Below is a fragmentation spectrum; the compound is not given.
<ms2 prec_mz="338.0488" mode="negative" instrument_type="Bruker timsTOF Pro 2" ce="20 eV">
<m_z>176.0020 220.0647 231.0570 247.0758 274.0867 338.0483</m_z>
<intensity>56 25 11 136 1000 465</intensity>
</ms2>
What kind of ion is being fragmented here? [M-H]-. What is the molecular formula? C13H14ClN5O2S. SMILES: CC(C)c1nc(NS(=O)(=O)c2cccc(Cl)c2C#N)n(C)n1.
